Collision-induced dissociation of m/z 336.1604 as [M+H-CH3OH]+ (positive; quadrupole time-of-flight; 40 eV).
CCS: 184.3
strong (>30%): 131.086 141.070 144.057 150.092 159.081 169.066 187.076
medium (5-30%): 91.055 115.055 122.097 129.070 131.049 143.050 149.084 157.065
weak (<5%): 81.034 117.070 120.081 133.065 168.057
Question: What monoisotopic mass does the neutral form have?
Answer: 367.1784
Question: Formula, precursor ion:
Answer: C21H22NO3+
Question: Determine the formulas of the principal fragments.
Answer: 187.076 C12H11O2+, 169.066 C12H9O+, 159.081 C11H11O+, 150.092 C9H12NO+, 144.057 C10H8O+, 141.070 C11H9+, 131.086 C10H11+, 122.097 C8H12N+
Question: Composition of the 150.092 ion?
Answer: C9H12NO+
Question: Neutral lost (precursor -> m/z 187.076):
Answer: C9H11NO
Question: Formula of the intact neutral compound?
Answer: C22H25NO4
Question: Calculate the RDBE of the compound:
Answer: 11
Question: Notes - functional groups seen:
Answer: amide, methoxy, benzene ring, pyrrolidine, furan
Question: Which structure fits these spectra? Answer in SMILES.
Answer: COCc1ccc(C2CCCN2C(=O)C2CC23CCOc2ccccc23)o1
